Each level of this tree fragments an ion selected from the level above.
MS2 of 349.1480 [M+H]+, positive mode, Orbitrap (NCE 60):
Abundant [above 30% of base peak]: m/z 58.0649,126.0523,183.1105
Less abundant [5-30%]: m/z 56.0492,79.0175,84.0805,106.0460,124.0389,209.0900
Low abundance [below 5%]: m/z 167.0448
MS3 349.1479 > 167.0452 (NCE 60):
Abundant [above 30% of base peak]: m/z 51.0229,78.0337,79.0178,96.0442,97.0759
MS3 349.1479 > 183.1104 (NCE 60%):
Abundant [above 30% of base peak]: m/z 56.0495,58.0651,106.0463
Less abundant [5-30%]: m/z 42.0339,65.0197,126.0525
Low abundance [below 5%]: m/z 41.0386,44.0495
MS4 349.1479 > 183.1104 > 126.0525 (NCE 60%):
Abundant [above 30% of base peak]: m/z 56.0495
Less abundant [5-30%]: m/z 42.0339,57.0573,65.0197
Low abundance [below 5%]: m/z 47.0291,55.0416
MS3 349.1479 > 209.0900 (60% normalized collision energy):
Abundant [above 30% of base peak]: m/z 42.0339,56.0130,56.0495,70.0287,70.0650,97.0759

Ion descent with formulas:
C14H20F3N4O3+ -(C7H13F3N2)-> C7H7N2O3+
C14H20F3N4O3+ -(C7H6N2O3)-> C7H14F3N2+ -(C3H7N)-> C4H7F3N+
C14H20F3N4O3+ -(C6H8N2O2)-> C8H12F3N2O+
formula: C14H19F3N4O3
smiles: FC(F)(F)CN1CCN(C(=O)NCc2ccc(C(N)=O)o2)CC1C
name: N-[(5-carbamoylfuran-2-yl)methyl]-3-methyl-4-(2,2,2-trifluoroethyl)piperazine-1-carboxamide
